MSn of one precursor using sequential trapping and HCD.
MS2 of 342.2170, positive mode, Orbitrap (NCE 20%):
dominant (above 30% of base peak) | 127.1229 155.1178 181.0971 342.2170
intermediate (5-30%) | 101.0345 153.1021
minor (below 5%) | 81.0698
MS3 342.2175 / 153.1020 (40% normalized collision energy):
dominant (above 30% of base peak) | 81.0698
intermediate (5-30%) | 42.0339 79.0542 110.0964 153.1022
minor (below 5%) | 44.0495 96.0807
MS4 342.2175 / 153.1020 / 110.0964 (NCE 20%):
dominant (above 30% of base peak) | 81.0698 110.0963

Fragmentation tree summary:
C20H28N3O2+, minus C12H15NO gives C8H13N2O+, minus CHNO gives C7H12N+
Question: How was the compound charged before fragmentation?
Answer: [M+H]+
Question: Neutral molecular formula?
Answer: C20H27N3O2
Question: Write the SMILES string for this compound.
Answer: C1C(=O)NC2CCCCC2N1C(=O)NCC1(C)Cc2ccccc2C1
Question: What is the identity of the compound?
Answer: N-[(2-methyl-2,3-dihydro-1H-inden-2-yl)methyl]-3-oxo-decahydroquinoxaline-1-carboxamide
